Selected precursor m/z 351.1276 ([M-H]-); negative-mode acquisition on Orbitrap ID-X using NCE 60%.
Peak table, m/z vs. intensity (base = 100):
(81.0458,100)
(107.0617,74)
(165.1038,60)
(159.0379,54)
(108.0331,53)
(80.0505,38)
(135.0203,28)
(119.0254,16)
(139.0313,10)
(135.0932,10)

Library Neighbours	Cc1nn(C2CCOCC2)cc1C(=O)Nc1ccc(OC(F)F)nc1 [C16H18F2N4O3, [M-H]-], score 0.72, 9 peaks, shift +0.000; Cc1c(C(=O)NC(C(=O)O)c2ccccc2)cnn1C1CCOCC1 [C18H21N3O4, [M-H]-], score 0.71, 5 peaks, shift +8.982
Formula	C16H18F2N4O3
Smiles	Cc1c(C(=O)Nc2ccc(OC(F)F)nc2)cnn1C1CCOCC1
